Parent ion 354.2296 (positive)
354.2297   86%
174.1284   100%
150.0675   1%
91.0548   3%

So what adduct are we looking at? [M+H]+
Formula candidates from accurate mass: C20H27N5O (+2.2 ppm), C19H31NO5 (+5.9 ppm), C17H31N5OS (-7.4 ppm), C20H32FNOS (+9.8 ppm); 22 CHNOPSFCl formulas within 10 ppm
What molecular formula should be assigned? C20H27N5O
Fragment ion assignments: 174.1284 C12H16N+, 91.0548 C7H7+
Which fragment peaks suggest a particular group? 91.0548 = benzyl/tropylium
Structure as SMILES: CN(C)c1cnc(C(=O)N(C)C2CCCN(Cc3ccccc3)C2)cn1
Compound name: N-(1-benzylpiperidin-3-yl)-5-(dimethylamino)-N-methylpyrazine-2-carboxamide
MS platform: Bruker timsTOF Pro 2
CE: 20 eV
CCS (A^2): 190.4
